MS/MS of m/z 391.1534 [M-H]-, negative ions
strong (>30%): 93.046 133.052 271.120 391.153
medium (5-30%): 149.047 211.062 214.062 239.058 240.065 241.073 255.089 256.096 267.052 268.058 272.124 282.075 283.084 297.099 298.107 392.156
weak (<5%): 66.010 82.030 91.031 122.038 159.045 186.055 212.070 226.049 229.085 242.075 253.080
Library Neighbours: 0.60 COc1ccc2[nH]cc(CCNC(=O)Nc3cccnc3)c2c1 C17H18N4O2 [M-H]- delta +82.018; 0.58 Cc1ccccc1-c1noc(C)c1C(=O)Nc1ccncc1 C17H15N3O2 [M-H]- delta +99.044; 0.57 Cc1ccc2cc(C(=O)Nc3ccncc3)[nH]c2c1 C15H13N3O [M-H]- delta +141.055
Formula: C20H20N6O3
Name: 7-(3,4-dimethoxyphenyl)-5-methyl-N-(pyridin-2-yl)-4H,7H-[1,2,4]triazolo[1,5-a]pyrimidine-6-carboxamide
Smiles: COc1ccc(C2C(C(=O)Nc3ccccn3)=C(C)Nc3ncnn32)cc1OC
Instrument: Bruker timsTOF Pro 2
Collision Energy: stepped 20/40/60 eV
Ccs: 195.8
